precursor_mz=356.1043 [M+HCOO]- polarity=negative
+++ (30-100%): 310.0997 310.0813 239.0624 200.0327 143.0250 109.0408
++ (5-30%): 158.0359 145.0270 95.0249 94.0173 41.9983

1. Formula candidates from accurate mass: C20H13N3O (+0.8 ppm), C10H22N3O4PS (-2.5 ppm), C12H23ClNO4P (+2.5 ppm), C17H14FN3O2 (-2.9 ppm); 22 CHNOPSFCl formulas within 5 ppm
2. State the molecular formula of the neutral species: C17H14FN3O2
3. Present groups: amide; benzene ring; aryl fluoride
4. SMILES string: CCc1nnc(-c2ccc(NC(=O)c3ccc(F)cc3)cc2)o1
5. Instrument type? Orbitrap ID-X, MSn scans merged into one pseudo-MS2
6. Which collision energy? stepped or merged NCE 15/20/40/60
